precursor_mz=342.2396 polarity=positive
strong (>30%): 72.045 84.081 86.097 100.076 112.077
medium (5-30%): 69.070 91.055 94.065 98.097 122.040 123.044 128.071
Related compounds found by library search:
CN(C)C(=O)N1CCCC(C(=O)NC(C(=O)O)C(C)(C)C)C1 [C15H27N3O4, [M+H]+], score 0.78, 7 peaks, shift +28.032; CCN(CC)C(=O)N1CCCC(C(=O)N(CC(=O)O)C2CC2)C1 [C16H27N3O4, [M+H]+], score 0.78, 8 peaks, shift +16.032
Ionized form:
[M+H]+
Which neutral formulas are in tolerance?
C10H31N9O2S (+0.5 ppm), C18H27N7 (-1.4 ppm), C17H31N3O4 (+2.5 ppm), C22H31NO2 (-9.2 ppm); 19 CHNOPSFCl formulas within 10 ppm
Which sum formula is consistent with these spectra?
C17H31N3O4
Key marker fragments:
84.081 = tetrahydropyridinium (piperidine type)
Which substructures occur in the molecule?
carboxylic acid, amide, urea, piperidine
What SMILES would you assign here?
CCN(CC)C(=O)N1CCCC(C(=O)NC(C(=O)O)C(C)(C)C)C1
Instrument:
Bruker timsTOF Pro 2
CE:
60 eV
Collision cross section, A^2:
184.9
